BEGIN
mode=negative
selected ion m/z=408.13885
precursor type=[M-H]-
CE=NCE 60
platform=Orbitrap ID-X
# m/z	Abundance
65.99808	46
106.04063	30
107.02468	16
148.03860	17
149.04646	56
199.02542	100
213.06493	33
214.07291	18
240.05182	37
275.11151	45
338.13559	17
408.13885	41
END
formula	C17H18F3N7O2
smiles	Cc1c(C(=O)N2CCN(CC(F)(F)F)CC2)cnn1-c1nn2cccc2c(=O)[nH]1
